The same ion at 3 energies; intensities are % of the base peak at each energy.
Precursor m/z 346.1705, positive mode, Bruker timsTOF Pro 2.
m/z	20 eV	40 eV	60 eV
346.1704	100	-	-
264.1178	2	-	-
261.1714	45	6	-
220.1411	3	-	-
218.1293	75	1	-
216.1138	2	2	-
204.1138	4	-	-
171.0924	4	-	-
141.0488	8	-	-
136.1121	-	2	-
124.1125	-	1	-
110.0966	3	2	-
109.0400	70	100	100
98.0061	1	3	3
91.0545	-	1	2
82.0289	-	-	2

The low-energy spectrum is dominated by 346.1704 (C17H24N5OS+), the high-energy spectrum by 109.0400 (C5H5N2O+).
{"adduct": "[M+H]+", "fragments": "261.1714 C14H21N4O+, 218.1293 C12H16N3O+, 109.0400 C5H5N2O+", "formula": "C17H23N5OS", "smiles": "CN(Cc1nccs1)C1CC12CCN(C(=O)c1cnn(C)c1)CC2", "name": "N-methyl-6-(1-methyl-1H-pyrazole-4-carbonyl)-N-[(1,3-thiazol-2-yl)methyl]-6-azaspiro[2.5]octan-1-amine"}
